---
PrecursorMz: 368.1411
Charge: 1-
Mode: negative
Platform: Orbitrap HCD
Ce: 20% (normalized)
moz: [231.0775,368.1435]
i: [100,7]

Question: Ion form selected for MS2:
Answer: [M-H]-
Question: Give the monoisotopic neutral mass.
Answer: 369.1489
Question: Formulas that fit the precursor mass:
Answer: C20H20FN3O3 (-1.3 ppm), C14H28ClN3O4S (-1.4 ppm), C11H22F2N7O3P (-1.6 ppm), C15H23F4N3OS (-3.8 ppm), C18H20ClN7 (+4.1 ppm); 39 CHNOPSFCl formulas within 5 ppm
Question: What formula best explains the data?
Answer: C20H20FN3O3
Question: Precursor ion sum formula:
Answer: C20H19FN3O3-
Question: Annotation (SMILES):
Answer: C1(=O)CC(C(=O)Nc2cccc(C(=O)NC)c2)CN1c1ccc(F)c(C)c1
